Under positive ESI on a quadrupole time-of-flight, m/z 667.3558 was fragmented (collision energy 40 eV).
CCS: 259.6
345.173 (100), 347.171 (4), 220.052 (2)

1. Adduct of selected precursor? [2M+Na]+
2. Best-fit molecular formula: C16H26N4OS
3. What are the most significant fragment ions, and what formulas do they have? 345.173 C16H26N4NaOS+
4. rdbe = 6
5. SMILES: CC(C)(C)c1nnc(CNC(=O)N2CCCC2C2CCC2)s1
